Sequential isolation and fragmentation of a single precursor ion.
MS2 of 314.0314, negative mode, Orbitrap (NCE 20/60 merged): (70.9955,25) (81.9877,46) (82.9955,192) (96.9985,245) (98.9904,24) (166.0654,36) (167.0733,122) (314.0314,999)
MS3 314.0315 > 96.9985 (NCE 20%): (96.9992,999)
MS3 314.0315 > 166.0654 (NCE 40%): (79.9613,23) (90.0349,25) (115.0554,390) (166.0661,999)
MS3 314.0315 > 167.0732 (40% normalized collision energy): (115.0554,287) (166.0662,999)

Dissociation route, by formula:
C16H12NO2S2- -(C4H4O2S2)-> C12H8N-
C16H12NO2S2- -(C4H3O2S2)-> C12H9N-
Question: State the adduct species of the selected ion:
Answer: [M-H]-
Question: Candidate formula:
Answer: C16H13NO2S2
Question: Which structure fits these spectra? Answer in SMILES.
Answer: O=S(=O)(Nc1ccc(-c2ccccc2)cc1)c1cccs1
Question: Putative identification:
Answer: N-[1,1'-biphenyl]-4-yl-2-thiophenesulfonamide
